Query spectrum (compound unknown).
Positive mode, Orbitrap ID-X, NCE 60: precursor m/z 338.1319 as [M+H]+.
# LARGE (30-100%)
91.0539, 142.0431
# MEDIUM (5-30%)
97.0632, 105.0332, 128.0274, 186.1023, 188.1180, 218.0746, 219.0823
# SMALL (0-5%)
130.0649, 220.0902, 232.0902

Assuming [M+H]+, subtracting the adduct gives 338.1319 - 1.0073 = 337.1246 Da for the neutral.
formula_candidates=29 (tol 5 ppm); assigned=C19H19N3OS; error=-0.8 ppm; rdbe=12
Taking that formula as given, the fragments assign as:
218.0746 C11H12N3S+, loss of C8H8O
186.1023 C11H12N3+, loss of C8H8OS
142.0431 C5H8N3S+, loss of C14H12O
97.0632 C4H7N3+, loss of C15H13OS
91.0539 C7H7+, loss of C12H13N3OS; benzyl/tropylium
Which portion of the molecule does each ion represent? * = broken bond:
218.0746 *Sc1nnc(CCc2ccccc2)n1C
186.1023 *c1nnc(CCc2ccccc2)n1C
97.0632 *Cc1nnc(*)n1C
91.0539 *Cc1ccccc1
These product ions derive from Cn1c(CCc2ccccc2)nnc1SCC(=O)c1ccccc1, molecular formula C19H19N3OS.
